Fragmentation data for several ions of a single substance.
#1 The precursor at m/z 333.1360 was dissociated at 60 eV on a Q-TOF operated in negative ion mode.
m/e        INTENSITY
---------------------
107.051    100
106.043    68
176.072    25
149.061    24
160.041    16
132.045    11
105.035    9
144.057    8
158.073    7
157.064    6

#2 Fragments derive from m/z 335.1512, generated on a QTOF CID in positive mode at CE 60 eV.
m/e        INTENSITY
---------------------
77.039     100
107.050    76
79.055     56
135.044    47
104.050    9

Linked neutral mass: 334.1433 from 333.1360 as [M-H]-; 334.1439 from 335.1512 as [M+H]+
Elemental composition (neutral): C19H18N4O2
Which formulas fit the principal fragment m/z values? from the [M+H]+ precursor, 135.044 C8H7O2+, 107.050 C7H7O+, 104.050 C7H6N+, 79.055 C6H7+, 77.039 C6H5+
Canonical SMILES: c1cc(C(=O)N2CCn3c(nnc3-c3ccccc3)C2)cc(O)c1C
